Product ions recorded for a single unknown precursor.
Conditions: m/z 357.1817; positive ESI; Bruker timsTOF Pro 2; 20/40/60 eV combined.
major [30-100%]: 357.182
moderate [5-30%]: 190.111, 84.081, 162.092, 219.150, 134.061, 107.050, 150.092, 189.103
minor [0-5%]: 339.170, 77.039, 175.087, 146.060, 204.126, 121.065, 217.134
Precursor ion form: [M+H]+
Neutral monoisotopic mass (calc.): 356.1736
State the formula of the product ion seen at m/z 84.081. C5H10N+
Top-ranked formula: C20H24N2O4
From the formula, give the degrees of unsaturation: 10
Q: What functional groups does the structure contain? carboxylic acid; methoxy; tertiary amine; aniline nitrogen; benzene ring; piperazine
Propose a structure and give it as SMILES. COc1cccc(N2CCN(CCOc3ccccc3C(=O)O)CC2)c1
Chemical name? 2-{2-[4-(3-methoxyphenyl)piperazin-1-yl]ethoxy}benzoic acid
